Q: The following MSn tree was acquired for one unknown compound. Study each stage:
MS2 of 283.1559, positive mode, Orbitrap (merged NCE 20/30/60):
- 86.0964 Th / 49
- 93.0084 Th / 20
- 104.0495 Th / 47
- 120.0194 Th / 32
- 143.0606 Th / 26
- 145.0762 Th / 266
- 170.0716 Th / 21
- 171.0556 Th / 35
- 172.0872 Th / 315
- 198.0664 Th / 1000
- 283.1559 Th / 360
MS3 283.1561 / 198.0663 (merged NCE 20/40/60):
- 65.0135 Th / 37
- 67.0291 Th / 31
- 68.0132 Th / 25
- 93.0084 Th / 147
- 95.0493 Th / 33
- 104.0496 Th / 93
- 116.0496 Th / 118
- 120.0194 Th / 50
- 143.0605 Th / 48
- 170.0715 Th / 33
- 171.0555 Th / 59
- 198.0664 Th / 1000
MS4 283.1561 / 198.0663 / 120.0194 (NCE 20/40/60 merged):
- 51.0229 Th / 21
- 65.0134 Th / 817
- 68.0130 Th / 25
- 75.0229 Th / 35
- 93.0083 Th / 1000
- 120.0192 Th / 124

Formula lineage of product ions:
C16H19N4O+, minus C5H11N gives C11H8N3O+, minus C6H6 gives C5H2N3O+
{"adduct": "[M+H]+", "formula": "C16H18N4O", "smiles": "CC1(NC(=O)Nc2cnc(-c3ccccc3)nc2)CCC1"}
